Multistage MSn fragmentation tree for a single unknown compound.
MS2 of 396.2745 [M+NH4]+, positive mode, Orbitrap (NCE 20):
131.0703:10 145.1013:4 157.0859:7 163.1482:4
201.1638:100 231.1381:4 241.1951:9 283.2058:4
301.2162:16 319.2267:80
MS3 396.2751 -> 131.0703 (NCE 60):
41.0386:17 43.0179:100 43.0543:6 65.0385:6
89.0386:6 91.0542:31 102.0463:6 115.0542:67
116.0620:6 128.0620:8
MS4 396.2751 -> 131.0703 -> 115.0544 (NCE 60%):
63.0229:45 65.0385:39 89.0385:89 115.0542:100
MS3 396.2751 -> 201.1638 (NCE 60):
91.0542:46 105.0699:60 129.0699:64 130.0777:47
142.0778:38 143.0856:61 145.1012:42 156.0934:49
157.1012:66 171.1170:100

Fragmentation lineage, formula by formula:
C22H38NO5+ -(C16H27NO2)-> C6H11O3+
C22H38NO5+ -(C7H17NO5)-> C15H21+
Which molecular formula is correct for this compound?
C22H34O5
Predicted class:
Lipids and lipid-like molecules > Prenol lipids > Diterpenoids
Name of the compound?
17-Acetoxygrindelic acid
Candidate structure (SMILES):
CC(=O)OCC1=CCC2C(C)(C)CCCC2(C)C12CCC(C)(CC(=O)O)O2
